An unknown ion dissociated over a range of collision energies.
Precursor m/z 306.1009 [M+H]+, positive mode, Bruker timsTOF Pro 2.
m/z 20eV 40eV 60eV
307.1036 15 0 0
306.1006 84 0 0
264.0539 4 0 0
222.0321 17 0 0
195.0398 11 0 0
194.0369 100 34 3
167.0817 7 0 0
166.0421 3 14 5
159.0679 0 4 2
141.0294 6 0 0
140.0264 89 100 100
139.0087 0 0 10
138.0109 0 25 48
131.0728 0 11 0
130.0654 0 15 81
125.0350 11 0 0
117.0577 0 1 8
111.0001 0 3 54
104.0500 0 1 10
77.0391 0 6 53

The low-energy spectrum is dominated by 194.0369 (C10H9ClNO+), the high-energy spectrum by 140.0264 (C7H7ClN+).
FORMULA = C15H16ClN3O2
SMILES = C1(=O)CC(c2nc(C(C)C)no2)CN1c1ccccc1Cl
NAME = 1-(2-chlorophenyl)-4-[3-(propan-2-yl)-1,2,4-oxadiazol-5-yl]pyrrolidin-2-one
